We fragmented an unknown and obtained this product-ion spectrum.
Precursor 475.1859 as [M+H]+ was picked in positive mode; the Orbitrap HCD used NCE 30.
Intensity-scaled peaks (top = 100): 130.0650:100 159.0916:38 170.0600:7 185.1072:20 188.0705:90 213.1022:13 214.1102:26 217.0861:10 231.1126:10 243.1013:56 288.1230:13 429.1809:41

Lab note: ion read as [M+H]+, so M = 475.1859 - 1.0073 = 474.1786 Da.
140 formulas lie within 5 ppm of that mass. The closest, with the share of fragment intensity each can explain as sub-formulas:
C17H24F2N8O6 -0.1 ppm, 100%
C19H30N4O8S +0.4 ppm, 100%
C22H27ClN6O4 +0.8 ppm, 100%
C27H26N2O6 -1.0 ppm, 100%
Fragment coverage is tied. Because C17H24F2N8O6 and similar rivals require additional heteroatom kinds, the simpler C27H26N2O6 is chosen (-1.0 ppm; RDBE 16).
Here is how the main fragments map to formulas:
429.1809 C26H25N2O4+, loss of formic acid (or H2O + CO) (CH2O2)
243.1013 C15H15O3+, loss of C12H12N2O3
188.0705 C11H10NO2+, loss of C16H17NO4
159.0916 C10H11N2+, loss of C17H16O6; tryptophan immonium
130.0650 C9H8N+, loss of C18H19NO6; indolylmethyl (quinolinium)
Suggested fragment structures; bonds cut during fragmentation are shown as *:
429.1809 *C(Cc1c[nH]c2ccccc12)NC(=O)C(C)Oc1ccc2c3c(c(=O)oc2c1)CCCC3
243.1013 *C(C)Oc1ccc2c3c(c(=O)oc2c1)CCCC3
188.0705 *C(Cc1c[nH]c2ccccc12)C(=O)O
159.0916 *NC(*)Cc1c[nH]c2ccccc12
The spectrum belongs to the C27H26N2O6 compound CC(Oc1ccc2c3c(c(=O)oc2c1)CCCC3)C(=O)NC(Cc1c[nH]c2ccccc12)C(=O)O.
Because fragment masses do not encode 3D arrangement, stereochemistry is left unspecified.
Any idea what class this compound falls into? Organic acids and derivatives > Carboxylic acids and derivatives
